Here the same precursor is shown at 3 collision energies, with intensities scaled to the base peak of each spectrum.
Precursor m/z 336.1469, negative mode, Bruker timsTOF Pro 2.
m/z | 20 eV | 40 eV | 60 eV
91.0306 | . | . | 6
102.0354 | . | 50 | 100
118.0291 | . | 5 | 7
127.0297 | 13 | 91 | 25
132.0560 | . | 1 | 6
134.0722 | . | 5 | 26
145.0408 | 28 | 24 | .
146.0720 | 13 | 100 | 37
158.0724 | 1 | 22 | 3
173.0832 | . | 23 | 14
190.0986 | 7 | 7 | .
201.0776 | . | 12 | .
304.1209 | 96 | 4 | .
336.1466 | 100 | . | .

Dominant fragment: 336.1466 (C18H18N5O2-) at low energy, 102.0354 (C7H4N-) at high energy.
1. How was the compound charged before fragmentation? [M-H]-
2. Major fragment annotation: 304.1209 C17H14N5O-, 201.0776 C10H9N4O-, 173.0832 C9H9N4-, 158.0724 C9H8N3-, 146.0720 C8H8N3-, 145.0408 C8H5N2O-, 134.0722 C7H8N3-, 127.0297 C8H3N2-
3. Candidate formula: C18H19N5O2
4. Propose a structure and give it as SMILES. COC1CC(c2nc(C3CC3)n[nH]2)N(C(=O)c2ccc(C#N)cc2)C1
